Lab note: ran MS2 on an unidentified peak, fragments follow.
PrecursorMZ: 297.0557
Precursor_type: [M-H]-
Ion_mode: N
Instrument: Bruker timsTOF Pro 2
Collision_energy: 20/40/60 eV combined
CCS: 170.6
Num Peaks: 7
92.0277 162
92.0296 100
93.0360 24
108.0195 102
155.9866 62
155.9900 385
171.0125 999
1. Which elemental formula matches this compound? C12H14N2O5S
2. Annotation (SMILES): CS(=O)(=O)c1ccc(OCC(=O)N2CCNC2=O)cc1
